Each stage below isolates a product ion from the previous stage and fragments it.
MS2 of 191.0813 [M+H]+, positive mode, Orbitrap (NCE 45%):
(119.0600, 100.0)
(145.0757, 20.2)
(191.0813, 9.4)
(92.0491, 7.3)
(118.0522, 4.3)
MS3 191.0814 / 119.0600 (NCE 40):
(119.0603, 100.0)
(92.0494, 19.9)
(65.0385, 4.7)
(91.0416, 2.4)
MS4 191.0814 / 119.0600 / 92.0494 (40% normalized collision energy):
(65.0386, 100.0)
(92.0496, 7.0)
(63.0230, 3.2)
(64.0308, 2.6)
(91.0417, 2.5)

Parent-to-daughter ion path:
C10H11N2O2+, minus C3H4O2 gives C7H7N2+, minus CHN gives C6H6N+
- what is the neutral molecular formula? C10H10N2O2
- SMILES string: CC(C(=O)O)n1cnc2ccccc21
- Exam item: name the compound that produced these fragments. 2-(1H-benzimidazol-1-yl)propanoic acid
